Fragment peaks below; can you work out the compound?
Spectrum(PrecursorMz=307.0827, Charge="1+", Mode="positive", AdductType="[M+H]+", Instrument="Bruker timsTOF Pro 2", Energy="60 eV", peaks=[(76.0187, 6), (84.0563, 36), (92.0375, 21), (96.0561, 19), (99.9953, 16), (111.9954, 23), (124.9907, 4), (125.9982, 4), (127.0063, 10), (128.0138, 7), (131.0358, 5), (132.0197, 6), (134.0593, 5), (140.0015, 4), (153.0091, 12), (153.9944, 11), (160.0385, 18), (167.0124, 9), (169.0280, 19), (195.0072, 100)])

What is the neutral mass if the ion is [M+H]+? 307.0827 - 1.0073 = 306.0754 Da.
Formula: C11H11ClN8O, +3.2 ppm, RDBE 10 (one of 67 candidates at 10 ppm).
Interpretation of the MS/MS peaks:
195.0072 C7H4ClN4O+, loss of C4H8N4
169.0280 C6H6ClN4+, loss of C5H6N4O
167.0124 C6H4ClN4+, loss of C5H8N4O
131.0358 C6H3N4+, loss of C5H9ClN4O
96.0561 C4H6N3+, loss of C7H6ClN5O
84.0563 C3H6N3+, loss of C8H6ClN5O
Observed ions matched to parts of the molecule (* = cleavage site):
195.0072 *C(=O)Nc1nc2cc(Cl)ccn2n1
169.0280 *Nc1nc2cc(Cl)ccn2n1
167.0124 *Nc1nc2cc(Cl)ccn2n1
131.0358 *Nc1nc2cc(*)ccn2n1
Verdict: Cn1cnnc1CNC(=O)Nc1nc2cc(Cl)ccn2n1 (formula C11H11ClN8O).
